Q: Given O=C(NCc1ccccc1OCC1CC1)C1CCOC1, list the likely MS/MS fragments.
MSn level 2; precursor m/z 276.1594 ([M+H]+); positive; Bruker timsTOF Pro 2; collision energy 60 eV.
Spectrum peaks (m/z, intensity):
77.0389 : 100 | 107.0494 : 71
79.0545 : 45 | 91.0544 : 39
105.0698 : 13 | 131.0503 : 7
103.0546 : 6 | 69.0335 : 3
99.0445 : 3 | 65.0384 : 3
119.0498 : 3 | 128.0610 : 3
145.0638 : 3
CCS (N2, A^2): 163.4
